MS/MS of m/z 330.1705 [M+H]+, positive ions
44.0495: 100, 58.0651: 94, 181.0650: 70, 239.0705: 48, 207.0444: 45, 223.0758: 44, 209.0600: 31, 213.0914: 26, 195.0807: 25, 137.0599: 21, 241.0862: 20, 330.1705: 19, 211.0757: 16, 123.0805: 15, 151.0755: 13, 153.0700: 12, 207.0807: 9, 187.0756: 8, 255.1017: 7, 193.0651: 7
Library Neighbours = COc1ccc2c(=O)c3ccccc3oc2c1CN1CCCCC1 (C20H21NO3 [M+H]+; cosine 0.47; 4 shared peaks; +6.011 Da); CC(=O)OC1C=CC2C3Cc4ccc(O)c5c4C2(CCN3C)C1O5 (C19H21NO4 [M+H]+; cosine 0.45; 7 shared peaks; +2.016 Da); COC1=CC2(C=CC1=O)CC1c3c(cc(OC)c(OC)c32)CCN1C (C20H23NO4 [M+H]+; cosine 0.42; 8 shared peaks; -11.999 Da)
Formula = C19H23NO4
Fragments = 239.0705 C15H11O3+, 223.0758 C15H11O2+, 181.0650 C13H9O+, 58.0651 C3H8N+, 44.0495 C2H6N+
Class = Morphinans
Groups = ketone, phenol, methoxy, tertiary amine, benzene ring, piperidine
Smiles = COC1=CC2C3Cc4ccc(OC)c(O)c4C2(CCN3C)CC1=O
Name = Sinomenine
Main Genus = Sinomenium
Instrument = Orbitrap ID-X
Collision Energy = NCE 45%
